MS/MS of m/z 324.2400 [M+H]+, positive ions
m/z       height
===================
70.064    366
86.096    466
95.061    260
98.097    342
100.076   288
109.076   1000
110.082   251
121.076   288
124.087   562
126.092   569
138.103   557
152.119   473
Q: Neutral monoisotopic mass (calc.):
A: 323.2321
Q: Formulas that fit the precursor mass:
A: C13H30FN5O3 (-1.7 ppm), C16H29N5O2 (+1.9 ppm), C11H30ClN9 (+4.5 ppm), C11H27F2N9 (-9.4 ppm), C14H28F3N5 (+9.4 ppm); 9 CHNOPSFCl formulas within 10 ppm
Q: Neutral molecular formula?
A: C16H29N5O2
Q: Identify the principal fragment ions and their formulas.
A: 126.092 C7H12NO+; 124.087 C6H10N3+; 109.076 C6H9N2+
Q: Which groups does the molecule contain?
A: amide, tertiary amine, morpholine, pyrazole
Q: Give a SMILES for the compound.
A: Cc1nn(C)c(C)c1NC(=O)C(C)N1CCOC(CN(C)C)C1
Q: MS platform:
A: Bruker timsTOF Pro 2
Q: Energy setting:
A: 60 eV
Q: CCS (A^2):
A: 177.3
